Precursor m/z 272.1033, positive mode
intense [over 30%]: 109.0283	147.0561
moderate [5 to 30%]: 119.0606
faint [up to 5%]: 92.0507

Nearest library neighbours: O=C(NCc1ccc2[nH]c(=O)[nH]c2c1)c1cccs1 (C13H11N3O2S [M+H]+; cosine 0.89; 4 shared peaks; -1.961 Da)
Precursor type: [M+H]+
Anyone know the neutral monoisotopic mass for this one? 271.0957
Formula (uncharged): C14H13N3O3
Which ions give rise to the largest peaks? 147.0561 C8H7N2O+; 119.0606 C7H7N2+; 109.0283 C6H5O2+; 92.0507 C6H6N+
If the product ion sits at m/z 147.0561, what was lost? C6H7NO2
SMILES: O=C(NCc1ccc2[nH]c(=O)[nH]c2c1)c1occc1C
MS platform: Bruker timsTOF Pro 2
CE: 40 eV
Collision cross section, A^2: 160.7
